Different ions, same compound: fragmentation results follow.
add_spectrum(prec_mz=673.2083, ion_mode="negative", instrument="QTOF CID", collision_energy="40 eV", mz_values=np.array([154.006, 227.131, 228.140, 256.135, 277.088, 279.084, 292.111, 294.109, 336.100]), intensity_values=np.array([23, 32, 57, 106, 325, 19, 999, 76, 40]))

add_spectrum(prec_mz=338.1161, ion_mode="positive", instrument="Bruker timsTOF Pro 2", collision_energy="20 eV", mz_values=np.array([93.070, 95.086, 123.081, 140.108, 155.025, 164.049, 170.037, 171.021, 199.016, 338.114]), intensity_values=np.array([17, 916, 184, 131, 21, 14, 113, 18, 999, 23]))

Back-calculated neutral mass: 337.1078 from 673.2083 as [2M-H]-, 337.1088 from 338.1161 as [M+H]+.
Formula: C17H20ClNO4
Fragments: from the [M+H]+ precursor, 199.016 C9H8ClO3+, 170.037 C8H9ClNO+, 140.108 C8H14NO+, 123.081 C8H11O+, 95.086 C7H11+
Smiles: COc1ccc(C(NC(=O)C2CCC=CCC2)C(=O)O)cc1Cl
